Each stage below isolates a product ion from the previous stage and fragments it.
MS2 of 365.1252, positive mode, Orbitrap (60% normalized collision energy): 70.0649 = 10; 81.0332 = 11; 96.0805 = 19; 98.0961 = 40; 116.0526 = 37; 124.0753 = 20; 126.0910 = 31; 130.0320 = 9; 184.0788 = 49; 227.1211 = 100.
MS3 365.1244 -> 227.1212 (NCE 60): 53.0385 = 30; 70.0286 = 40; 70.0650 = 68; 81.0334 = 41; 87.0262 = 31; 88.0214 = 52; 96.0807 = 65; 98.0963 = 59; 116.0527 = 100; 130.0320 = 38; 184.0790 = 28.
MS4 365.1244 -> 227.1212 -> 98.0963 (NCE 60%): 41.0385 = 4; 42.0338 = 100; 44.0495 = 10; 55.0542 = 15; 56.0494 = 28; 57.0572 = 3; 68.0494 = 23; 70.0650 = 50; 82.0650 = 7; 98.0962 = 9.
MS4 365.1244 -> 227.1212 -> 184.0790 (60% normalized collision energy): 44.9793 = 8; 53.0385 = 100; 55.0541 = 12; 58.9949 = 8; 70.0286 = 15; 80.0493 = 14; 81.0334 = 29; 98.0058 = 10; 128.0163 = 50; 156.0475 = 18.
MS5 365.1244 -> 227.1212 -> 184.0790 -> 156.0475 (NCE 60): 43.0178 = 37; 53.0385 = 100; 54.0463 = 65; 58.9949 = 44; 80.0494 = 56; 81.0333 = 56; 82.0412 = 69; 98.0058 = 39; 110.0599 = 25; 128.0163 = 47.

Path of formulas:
C14H20F3N4O2S+ -(C3HF3N2O)-> C11H19N2OS+ -(C5H7NOS)-> C6H12N+
C14H20F3N4O2S+ -(C3HF3N2O)-> C11H19N2OS+ -(C2H5N)-> C9H14NOS+ -(C2H4)-> C7H10NOS+
1. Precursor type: [M+H]+
2. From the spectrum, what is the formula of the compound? C14H19F3N4O2S
3. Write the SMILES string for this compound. O=C(C1CCCN(Cc2nnc(C(F)(F)F)o2)C1)N1CCSCC1
